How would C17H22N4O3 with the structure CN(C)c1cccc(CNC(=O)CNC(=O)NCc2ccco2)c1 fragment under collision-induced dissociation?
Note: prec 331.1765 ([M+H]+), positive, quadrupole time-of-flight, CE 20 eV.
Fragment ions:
x: [81.0340,134.0970,151.1235,181.0618,190.1348,208.1452,214.1238,220.1457,234.1251,288.1718,331.1823]
intensity: [4,68,10,5,2,100,12,6,10,2,6]
assignment: ["C5H5O+","C9H12N+","C9H15N2+","C8H9N2O3+","C11H16N3+","C11H18N3O+",null,null,"C12H16N3O2+",null,null]
CCS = 171.2
